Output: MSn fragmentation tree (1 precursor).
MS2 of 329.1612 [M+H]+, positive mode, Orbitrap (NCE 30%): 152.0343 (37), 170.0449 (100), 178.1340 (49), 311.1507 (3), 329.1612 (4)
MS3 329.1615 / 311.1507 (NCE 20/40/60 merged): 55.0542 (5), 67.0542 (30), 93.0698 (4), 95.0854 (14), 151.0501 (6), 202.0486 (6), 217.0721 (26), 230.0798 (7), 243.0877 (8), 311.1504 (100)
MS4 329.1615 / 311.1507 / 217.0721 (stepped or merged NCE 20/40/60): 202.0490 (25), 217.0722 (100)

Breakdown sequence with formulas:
C17H21N4O3+, minus H2O gives C17H19N4O2+, minus C7H10 gives C10H9N4O2+
Formula: C17H20N4O3
Smiles: COc1cc[nH]c(=O)c1C(=O)Nc1cc(C2CC3CCC2C3)[nH]n1
Name: N-(5-{bicyclo[2.2.1]heptan-2-yl}-1H-pyrazol-3-yl)-4-methoxy-2-oxo-1,2-dihydropyridine-3-carboxamide
